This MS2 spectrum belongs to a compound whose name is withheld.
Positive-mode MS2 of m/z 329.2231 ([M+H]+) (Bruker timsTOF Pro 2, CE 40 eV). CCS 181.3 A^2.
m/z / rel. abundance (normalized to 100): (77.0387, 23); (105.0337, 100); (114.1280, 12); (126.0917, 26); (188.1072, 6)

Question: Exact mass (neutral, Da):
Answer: 328.2151
Question: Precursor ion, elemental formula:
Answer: C20H29N2O2+
Question: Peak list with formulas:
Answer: 126.0917 C7H12NO+; 105.0337 C7H5O+; 77.0387 C6H5+
Question: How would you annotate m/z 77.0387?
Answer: C6H5+
Question: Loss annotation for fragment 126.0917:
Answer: C13H17NO
Question: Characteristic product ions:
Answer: 105.0337 = benzoyl; 77.0387 = phenyl
Question: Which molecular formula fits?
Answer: C20H28N2O2
Question: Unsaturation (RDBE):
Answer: 8
Question: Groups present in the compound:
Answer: amide, benzene ring, piperidine, pyrrolidine
Question: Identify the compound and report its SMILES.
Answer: CCC1CC(C)CN1C(=O)C1CCN(C(=O)c2ccccc2)CC1
